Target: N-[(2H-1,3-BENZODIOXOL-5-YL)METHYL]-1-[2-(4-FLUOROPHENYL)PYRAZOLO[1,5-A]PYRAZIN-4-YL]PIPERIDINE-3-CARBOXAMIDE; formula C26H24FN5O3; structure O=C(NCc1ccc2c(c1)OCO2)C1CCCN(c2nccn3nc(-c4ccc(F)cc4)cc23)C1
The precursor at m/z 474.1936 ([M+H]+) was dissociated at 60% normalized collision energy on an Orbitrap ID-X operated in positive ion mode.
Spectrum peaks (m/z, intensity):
strong [30-100%]:
135.0439 [C8H7O2+]
medium [5-30%]:
230.0725 94.0650 [C6H8N+] 323.1301 [C18H16FN4O+] 67.0541 [C5H7+]
weak [0-5%]:
295.1353 [C17H16FN4+] 79.0541 [C6H7+] 53.0385 [C4H5+] 95.0490 [C6H7O+] 267.1040 [C15H12FN4+]
